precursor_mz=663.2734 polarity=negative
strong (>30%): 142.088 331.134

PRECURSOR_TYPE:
[2M-H]-
Monoisotopic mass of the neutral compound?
332.1406
Anyone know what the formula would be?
C14H24N2O5S
Precursor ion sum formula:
C28H47N4O10S2-
Top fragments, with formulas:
142.088 C7H12NO2-
Which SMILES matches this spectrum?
CC1CC(C(=O)O)CN(C(=O)NCC2CCCCS2(=O)=O)C1
Instrument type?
Bruker timsTOF Pro 2
Collision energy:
20/40/60 eV combined
CCS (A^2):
241.9
